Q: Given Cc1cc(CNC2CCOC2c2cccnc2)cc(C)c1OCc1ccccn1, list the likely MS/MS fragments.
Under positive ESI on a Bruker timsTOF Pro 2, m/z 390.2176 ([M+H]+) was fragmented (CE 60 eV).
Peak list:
+ 0-5%: 198.1292,224.1074. ++ 5-30%: 176.1078,149.0961,135.0813,210.0922,211.0992,110.0608,108.0449,182.0969. +++ 30-100%: 93.0580,92.0500.
Collision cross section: 185.1
